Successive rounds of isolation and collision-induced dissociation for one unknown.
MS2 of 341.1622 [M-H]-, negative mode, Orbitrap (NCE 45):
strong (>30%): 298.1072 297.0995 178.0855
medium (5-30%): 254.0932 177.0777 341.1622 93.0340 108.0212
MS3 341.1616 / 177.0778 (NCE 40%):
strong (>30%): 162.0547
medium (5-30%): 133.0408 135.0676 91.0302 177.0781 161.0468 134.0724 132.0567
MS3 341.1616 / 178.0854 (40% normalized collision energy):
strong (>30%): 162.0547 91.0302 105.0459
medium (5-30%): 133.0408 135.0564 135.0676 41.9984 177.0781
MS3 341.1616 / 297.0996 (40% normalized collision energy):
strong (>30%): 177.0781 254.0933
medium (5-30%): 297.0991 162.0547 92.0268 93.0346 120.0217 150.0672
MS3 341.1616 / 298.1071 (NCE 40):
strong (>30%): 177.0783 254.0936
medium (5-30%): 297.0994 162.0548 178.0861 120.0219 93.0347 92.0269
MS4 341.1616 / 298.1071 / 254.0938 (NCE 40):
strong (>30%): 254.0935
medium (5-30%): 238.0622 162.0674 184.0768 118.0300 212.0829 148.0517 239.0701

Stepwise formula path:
C18H21N4O3-, minus C10H12O2 gives C8H9N4O-
C18H21N4O3-, minus C10H11O2 gives C8H10N4O-
C18H21N4O3-, minus C3H8 gives C15H13N4O3-
C18H21N4O3-, minus C3H7 gives C15H14N4O3-, minus CH2NO gives C14H12N3O2-
formula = C18H22N4O3
smiles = CC(C)Oc1ccc(C(=O)Nc2nn(C)c3c2C(C)CC(=O)N3)cc1
